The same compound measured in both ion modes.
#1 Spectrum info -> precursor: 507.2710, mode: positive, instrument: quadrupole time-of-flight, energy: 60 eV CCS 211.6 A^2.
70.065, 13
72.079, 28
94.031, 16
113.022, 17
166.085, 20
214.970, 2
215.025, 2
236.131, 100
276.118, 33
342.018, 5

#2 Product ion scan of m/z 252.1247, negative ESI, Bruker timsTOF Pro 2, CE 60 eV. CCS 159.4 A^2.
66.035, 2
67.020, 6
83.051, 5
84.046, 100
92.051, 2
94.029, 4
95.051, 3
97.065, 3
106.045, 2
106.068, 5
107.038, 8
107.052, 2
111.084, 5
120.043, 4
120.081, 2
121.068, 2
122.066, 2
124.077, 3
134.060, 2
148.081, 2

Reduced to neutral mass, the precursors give 253.1319 from 507.2710 as [2M+H]+, 253.1320 from 252.1247 as [M-H]-.
{"formula": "C13H19NO4", "fragments": "from the [M-H]- precursor, 107.038 C6H5NO-; 106.068 C7H8N-; 84.046 C4H6NO-; 83.051 C5H7O-; 67.020 C4H3O-", "name": "2-{cyclopropyl[(oxolan-3-yl)methyl]carbamoyl}cyclopropane-1-carboxylic acid", "smiles": "O=C(O)C1CC1C(=O)N(CC1CCOC1)C1CC1"}
